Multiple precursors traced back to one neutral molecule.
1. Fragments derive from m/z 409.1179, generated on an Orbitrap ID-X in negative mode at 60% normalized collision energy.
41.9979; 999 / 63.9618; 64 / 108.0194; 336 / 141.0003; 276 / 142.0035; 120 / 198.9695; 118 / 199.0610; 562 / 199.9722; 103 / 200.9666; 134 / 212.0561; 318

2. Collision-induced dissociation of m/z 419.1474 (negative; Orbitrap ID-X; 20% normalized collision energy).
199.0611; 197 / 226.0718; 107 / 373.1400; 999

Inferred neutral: 374.1485 from 409.1179 as [M+Cl]-, 374.1492 from 419.1474 as [M+HCOO]-
Suggest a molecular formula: C20H18N6O2. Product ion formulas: from the [M+HCOO]- precursor, 373.1400 C20H17N6O2-. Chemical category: Benzenoids > Benzene and substituted derivatives > Anilides. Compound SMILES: Cc1ccc(C)c(NC(=O)Cn2cnc(-c3noc(-c4ccncc4)n3)c2)c1.
